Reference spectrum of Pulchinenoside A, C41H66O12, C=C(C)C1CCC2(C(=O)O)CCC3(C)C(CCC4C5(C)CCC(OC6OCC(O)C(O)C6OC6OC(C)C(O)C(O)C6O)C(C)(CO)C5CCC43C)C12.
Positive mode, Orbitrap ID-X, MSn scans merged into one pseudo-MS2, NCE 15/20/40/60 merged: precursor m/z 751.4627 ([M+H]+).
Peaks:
69.033 <29> 71.049 <65> 81.070 <52> 85.028 <100> 93.070 <56> 95.085 <72> 105.070 <41> 107.085 <66> 109.101 <43> 115.039 <43> 119.085 <35> 121.101 <48> 129.055 <61> 135.117 <41> 147.065 <34> 177.164 <55> 187.148 <36> 203.180 <44> 279.108 <55> 437.343 <66>
